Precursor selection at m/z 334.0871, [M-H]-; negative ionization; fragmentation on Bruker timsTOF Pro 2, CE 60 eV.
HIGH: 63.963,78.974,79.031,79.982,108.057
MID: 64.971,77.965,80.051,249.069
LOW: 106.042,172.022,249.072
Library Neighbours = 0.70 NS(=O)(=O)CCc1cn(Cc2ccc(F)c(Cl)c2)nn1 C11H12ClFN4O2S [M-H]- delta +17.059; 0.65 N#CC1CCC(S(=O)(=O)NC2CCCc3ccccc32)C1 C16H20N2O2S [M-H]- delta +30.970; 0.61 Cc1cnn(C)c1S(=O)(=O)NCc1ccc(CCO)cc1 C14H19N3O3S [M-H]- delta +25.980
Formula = C15H17N3O4S
Fragments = 108.057 C5H6N3-, 106.042 C5H4N3-, 79.982 H2NO2S-, 79.031 C4H3N2-, 78.974 HNO2S-, 77.965 NO2S-, 64.971 HO2S-, 63.963 O2S-
Rdbe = 9
Smiles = CC(C)c1ccc(C(=O)O)cc1S(=O)(=O)NCc1cccnn1
